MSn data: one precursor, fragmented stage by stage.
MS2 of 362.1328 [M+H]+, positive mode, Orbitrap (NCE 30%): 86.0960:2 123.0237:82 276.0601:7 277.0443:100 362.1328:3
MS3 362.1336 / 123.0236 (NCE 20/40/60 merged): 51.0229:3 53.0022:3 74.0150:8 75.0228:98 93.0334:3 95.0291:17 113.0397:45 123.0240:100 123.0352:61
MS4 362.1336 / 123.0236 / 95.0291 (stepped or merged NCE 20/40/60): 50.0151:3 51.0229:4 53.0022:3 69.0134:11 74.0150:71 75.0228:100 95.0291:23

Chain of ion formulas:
C18H21FN3O2S+, minus C11H17N3OS gives C7H4FO+, minus CO gives C6H4F+
1. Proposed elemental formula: C18H20FN3O2S
2. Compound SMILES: O=C(CCc1csc(NC(=O)c2ccc(F)cc2)n1)NC1CCCC1
